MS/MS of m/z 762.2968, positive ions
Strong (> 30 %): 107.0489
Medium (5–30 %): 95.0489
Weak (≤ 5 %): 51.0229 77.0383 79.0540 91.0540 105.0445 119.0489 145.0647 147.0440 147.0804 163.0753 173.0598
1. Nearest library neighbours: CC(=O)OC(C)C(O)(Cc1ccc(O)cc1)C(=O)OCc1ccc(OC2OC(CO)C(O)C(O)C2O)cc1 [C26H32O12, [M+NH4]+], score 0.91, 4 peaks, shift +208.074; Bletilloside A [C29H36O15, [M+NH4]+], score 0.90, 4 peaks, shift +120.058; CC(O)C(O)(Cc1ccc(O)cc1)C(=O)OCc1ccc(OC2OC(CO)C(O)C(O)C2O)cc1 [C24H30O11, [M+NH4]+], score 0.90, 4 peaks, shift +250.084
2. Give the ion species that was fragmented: [M+NH4]+
3. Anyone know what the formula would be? C37H44O16
4. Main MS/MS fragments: 145.0647 C10H9O+; 107.0489 C7H7O+; 95.0489 C6H7O+
5. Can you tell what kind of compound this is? Carbohydrates and carbohydrate conjugates
6. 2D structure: CC(=O)OC(C)C(O)(Cc1ccc(O)cc1)C(=O)OC(C)C(O)(Cc1ccc(O)cc1)C(=O)OCc1ccc(OC2OC(CO)C(O)C(O)C2O)cc1
7. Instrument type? Orbitrap ID-X
8. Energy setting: NCE 60%
